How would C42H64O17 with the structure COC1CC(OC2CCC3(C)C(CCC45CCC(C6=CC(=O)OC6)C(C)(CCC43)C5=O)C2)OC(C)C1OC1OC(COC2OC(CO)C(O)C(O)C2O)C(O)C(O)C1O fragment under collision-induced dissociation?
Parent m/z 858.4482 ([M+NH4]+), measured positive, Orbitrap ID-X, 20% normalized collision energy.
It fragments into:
{[85.0280, 3] = C4H5O2+, [95.0487, 14] = C6H7O+, [113.0593, 85] = C6H9O2+, [127.0388, 2] = C6H7O3+, [145.0493, 11] = C6H9O4+, [145.0856, 15] = C7H13O3+, [163.0599, 9] = C6H11O5+, [189.0757, 5] = C8H13O5+, [239.0911, 2] = C12H15O5+, [257.1020, 7] = C12H17O6+, [275.1126, 6] = C12H19O7+, [325.1132, 12] = C12H21O10+, [355.2275, 4] = C23H31O3+, [373.2375, 100] = C23H33O4+, [517.3163, 13] = C30H45O7+}
